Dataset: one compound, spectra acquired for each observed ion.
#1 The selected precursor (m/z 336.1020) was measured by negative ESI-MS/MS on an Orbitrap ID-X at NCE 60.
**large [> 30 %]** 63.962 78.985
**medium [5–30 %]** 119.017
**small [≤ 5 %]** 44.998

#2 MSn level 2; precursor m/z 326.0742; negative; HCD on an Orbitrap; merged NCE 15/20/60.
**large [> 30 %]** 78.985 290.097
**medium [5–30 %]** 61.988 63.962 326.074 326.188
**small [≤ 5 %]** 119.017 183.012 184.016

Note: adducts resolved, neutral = 291.1038 from 336.1020 as [M+HCOO]-; 291.1048 from 326.0742 as [M+Cl]-.
Formula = C14H17N3O2S
Fragments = from the [M+HCOO]- precursor, 119.017 C4H7O2S-, 78.985 CH3O2S-, 63.962 O2S-
Smiles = Cc1ccc2ncnc(NCC3(S(C)(=O)=O)CC3)c2c1
